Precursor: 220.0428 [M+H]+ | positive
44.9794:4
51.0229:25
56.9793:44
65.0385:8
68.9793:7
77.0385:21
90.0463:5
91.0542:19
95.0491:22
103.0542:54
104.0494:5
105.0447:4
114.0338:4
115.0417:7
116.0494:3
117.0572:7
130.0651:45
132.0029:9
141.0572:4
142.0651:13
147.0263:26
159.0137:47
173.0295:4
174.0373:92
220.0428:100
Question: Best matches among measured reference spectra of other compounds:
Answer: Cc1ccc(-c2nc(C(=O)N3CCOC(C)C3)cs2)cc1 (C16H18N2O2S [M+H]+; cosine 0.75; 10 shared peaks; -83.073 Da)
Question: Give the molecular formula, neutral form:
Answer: C11H9NO2S
Question: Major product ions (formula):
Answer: 174.0373 C10H8NS+; 173.0295 C10H7NS+; 159.0137 C9H5NS+; 91.0542 C7H7+; 90.0463 C7H6+; 77.0385 C6H5+; 68.9793 C3HS+
Question: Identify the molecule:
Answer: 2-(4-methylphenyl)-1,3-thiazole-4-carboxylic Acid
Question: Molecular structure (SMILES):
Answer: Cc1ccc(-c2nc(C(=O)O)cs2)cc1
Question: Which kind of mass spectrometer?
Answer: Orbitrap ID-X, MSn scans merged into one pseudo-MS2
Question: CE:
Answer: NCE 20/40/45/60 merged
